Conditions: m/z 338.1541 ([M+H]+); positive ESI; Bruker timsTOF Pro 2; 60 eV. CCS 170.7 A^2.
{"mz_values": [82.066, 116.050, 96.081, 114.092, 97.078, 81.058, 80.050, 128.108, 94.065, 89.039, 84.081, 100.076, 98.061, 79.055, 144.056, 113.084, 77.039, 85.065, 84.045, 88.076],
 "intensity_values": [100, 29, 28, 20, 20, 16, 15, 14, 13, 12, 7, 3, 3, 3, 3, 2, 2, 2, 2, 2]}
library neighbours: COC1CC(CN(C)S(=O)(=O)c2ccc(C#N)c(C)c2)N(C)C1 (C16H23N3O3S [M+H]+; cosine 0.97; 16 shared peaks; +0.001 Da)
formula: C16H23N3O3S
fragments: 116.050 C8H6N+; 114.092 C6H12NO+; 97.078 C5H9N2+; 96.081 C6H10N+; 82.066 C5H8N+
name: 2-cyano-N-{[(2S,4S)-4-methoxy-1-methylpyrrolidin-2-yl]methyl}-N,3-dimethylbenzene-1-sulfonamide
smiles: COC1CC(CN(C)S(=O)(=O)c2cccc(C)c2C#N)N(C)C1
